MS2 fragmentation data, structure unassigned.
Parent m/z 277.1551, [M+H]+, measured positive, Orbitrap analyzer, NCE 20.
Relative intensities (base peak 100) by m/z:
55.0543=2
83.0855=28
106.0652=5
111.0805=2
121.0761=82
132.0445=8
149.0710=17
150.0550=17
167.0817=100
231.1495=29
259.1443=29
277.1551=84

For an [M+H]+ ion, the uncharged species has mass 277.1551 - 1.0073 = 276.1478 Da.
6 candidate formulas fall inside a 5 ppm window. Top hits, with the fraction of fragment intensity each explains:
C8H20N8OS -0.9 ppm, 37%
C15H20N2O3 +1.6 ppm, 100%
C13H22F2N2S +2.3 ppm, 36%
C13H25O4P -4.4 ppm, 10%
Result: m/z 231.1495 explained (C14H19N2O+, C15H20N2O3); not explained (C8H20N8OS).
The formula C15H20N2O3 best accounts for the observed fragments, at +1.6 ppm and RDBE 7.
Fragment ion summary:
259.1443 C15H19N2O2+, loss of water (H2O)
231.1495 C14H19N2O+, loss of formic acid (or H2O + CO) (CH2O2)
167.0817 C8H11N2O2+, loss of C7H10O
150.0550 C8H8NO2+, loss of C7H13NO
149.0710 C8H9N2O+, loss of C7H12O2
132.0445 C8H6NO+, loss of C7H15NO2
121.0761 C7H9N2+, loss of C8H12O3
106.0652 C7H8N+, loss of C8H13NO3
83.0855 C6H11+, loss of C9H10N2O3
Fragmentation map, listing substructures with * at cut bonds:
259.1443 *C(=O)C(Cc1ccccn1)NC(=O)C1CCCCC1
231.1495 *C(Cc1ccccn1)NC(=O)C1CCCCC1
167.0817 *NC(Cc1ccccn1)C(=O)O
150.0550 *C(Cc1ccccn1)C(=O)O
What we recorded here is 2-(cyclohexylformamido)-3-(pyridin-2-yl)propanoic acid, with formula C15H20N2O3 and SMILES O=C(NC(Cc1ccccn1)C(=O)O)C1CCCCC1.
